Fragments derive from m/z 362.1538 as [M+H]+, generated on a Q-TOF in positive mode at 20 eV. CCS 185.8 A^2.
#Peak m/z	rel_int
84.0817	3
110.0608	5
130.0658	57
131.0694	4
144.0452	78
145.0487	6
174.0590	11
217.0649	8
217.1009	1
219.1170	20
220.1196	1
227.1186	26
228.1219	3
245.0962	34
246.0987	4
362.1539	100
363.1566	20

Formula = C18H23N3O3S
Smiles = O=C(c1cc2ccccc2[nH]1)N1CCC(N2CCS(=O)(=O)CC2)CC1
Name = 4-[1-(1H-indole-2-carbonyl)piperidin-4-yl]-1lambda6-thiomorpholine-1,1-dione
